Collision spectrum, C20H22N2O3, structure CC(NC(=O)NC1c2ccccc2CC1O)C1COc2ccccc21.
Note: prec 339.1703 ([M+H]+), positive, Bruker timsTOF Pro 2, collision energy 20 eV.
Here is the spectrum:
133.066	100	C9H9O+
207.113	51	C11H15N2O2+
147.081	46	C10H11O+
150.092	43	C9H12NO+
164.108	26	C10H14NO+
339.171	4	C20H23N2O3+
190.087	3	C11H12NO2+
Collision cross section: 175.8
